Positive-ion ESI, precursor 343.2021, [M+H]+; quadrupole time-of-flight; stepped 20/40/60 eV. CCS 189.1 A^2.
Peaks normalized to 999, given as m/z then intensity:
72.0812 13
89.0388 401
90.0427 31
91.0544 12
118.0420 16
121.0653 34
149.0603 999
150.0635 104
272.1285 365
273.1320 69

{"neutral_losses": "C4H9N (pyrrolidine) to 272.1285", "formula": "C20H26N2O3", "rdbe": "9", "groups": "amide; methoxy; tertiary amine; benzene ring; pyrrolidine; furan", "smiles": "COCc1ccc(C(=O)NCC(c2ccc(C)o2)N2CCCC2)cc1"}
